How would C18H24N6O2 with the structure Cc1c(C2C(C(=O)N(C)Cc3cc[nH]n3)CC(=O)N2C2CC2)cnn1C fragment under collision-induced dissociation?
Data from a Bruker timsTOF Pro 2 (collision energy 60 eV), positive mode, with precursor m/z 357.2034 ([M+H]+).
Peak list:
133.0760 : 100 C8H9N2+
81.0447 : 77 C4H5N2+
161.0712 : 63 C9H9N2O+
135.0920 : 56 C8H11N2+
91.0542 : 50
164.1185 : 40 C9H14N3+
94.0651 : 36 C6H8N+
109.0763 : 30 C6H9N2+
CCS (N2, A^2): 181.2
